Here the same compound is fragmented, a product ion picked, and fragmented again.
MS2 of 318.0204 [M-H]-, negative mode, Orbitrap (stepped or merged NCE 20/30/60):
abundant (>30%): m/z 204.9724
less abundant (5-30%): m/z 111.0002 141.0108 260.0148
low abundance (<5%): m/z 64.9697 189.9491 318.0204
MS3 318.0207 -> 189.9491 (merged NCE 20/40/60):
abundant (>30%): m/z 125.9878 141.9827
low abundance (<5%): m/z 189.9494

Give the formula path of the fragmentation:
C12H13ClNO5S- -(C6H10NO2)-> C6H3ClO3S-
Formula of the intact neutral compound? C12H14ClNO5S
What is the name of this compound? 2-[N-(prop-2-en-1-yl)-3-chloro-4-methoxybenzenesulfonamido]acetic acid
Inferred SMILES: C=CCN(CC(=O)O)S(=O)(=O)c1ccc(OC)c(Cl)c1
